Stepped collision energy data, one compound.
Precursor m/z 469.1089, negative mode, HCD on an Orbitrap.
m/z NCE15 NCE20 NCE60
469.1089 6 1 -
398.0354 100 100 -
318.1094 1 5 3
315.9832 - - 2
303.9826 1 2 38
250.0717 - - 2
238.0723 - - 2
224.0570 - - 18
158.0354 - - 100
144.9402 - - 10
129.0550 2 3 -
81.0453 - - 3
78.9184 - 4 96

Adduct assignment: [M-H]-
Which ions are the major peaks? 398.0354 C16H13BrN7O-; 303.9826 C11H7BrN5O-; 78.9184 Br-
Formula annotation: C20H23BrN8O
What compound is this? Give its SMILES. O=C(Nc1cccc(Nc2ncc(Br)c(NCCc3cnc[nH]3)n2)c1)N1CCCC1
